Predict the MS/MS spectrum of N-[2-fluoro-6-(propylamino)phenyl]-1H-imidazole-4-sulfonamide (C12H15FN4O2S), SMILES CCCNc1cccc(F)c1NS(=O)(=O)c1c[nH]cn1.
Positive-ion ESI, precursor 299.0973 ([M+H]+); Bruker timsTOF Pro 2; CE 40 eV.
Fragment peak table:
112.0562 = 86
125.0514 = 33
126.0593 = 31
139.0673 = 1000
167.0981 = 29
168.1062 = 85
Collision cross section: 161.0
